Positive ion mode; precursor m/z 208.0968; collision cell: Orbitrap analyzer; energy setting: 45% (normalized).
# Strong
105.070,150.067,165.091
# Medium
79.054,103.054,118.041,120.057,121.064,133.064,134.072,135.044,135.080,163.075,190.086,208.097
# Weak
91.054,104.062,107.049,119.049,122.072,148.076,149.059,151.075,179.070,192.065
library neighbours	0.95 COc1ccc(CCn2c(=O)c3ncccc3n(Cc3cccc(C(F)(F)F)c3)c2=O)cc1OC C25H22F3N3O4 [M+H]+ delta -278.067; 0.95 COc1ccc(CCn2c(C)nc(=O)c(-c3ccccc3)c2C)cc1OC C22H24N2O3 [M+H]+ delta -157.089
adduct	[M+H]+
formula	C11H13NO3
precursor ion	C11H14NO3+
fragments	165.091 C10H13O2+; 150.067 C9H10O2+; 134.072 C9H10O+; 133.064 C9H9O+; 105.070 C8H9+
rdbe	6
class	Organoheterocyclic compounds > Isoquinolines and derivatives
groups	lactam; methoxy; benzene ring
smiles	COc1cc2c(cc1OC)C(=O)NCC2
name	Corydaldine
